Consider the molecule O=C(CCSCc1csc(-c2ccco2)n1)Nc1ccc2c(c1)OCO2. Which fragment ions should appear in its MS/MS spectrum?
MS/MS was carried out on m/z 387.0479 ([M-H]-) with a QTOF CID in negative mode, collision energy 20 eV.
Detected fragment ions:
tall (30-100%) | 190.051 / 195.989
medium (5-30%) | 190.032 / 250.001 / 387.048
short (0-5%) | 136.040 / 161.048 / 162.056 / 353.060
CCS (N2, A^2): 196.4
